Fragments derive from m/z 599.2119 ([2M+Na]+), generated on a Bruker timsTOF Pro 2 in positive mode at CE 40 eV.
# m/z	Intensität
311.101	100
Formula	C15H16N2O4
